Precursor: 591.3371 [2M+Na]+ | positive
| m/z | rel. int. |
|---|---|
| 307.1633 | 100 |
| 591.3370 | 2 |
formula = C14H24N2O4
fragments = 307.1633 C14H24N2NaO4+
instrument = Bruker timsTOF Pro 2
collision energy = 20 eV
ccs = 231.1
